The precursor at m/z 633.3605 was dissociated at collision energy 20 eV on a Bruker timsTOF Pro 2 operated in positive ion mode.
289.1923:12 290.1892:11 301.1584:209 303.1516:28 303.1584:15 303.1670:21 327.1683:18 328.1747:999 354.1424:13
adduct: [2M+Na]+
neutral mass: 305.1852
formula: C15H23N5O2
fragments: 328.1747 C15H23N5NaO2+
